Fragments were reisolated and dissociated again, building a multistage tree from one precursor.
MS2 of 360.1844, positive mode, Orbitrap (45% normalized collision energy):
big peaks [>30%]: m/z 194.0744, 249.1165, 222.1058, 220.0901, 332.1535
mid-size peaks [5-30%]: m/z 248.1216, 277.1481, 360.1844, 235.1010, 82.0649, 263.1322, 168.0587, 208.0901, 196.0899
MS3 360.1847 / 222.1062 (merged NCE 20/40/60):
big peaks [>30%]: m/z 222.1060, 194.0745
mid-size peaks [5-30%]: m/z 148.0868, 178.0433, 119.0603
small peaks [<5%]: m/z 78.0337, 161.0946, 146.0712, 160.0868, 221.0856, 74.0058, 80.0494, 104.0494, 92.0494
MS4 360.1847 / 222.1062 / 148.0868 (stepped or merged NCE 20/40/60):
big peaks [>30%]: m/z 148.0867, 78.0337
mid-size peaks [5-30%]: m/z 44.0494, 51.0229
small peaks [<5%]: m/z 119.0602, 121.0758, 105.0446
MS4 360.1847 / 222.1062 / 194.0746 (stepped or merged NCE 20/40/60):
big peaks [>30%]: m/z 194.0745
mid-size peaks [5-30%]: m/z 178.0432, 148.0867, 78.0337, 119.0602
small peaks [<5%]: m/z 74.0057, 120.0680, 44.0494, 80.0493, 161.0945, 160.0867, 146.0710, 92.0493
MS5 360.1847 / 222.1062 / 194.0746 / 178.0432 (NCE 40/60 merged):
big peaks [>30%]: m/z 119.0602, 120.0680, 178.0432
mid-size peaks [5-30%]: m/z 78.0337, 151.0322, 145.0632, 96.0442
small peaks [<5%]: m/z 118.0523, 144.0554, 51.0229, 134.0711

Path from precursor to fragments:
C18H26N5OS+, minus C7H10N2O gives C11H16N3S+, minus C3H6S gives C8H10N3+
C18H26N5OS+, minus C7H10N2O gives C11H16N3S+, minus C2H4 gives C9H12N3S+, minus CH4 gives C8H8N3S+
1. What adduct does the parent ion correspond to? [M+H]+
2. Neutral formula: C18H25N5OS
3. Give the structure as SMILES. n1oc(C)cc1CN1CCN(c2cc(C3CCC3)nc(SC)n2)CC1
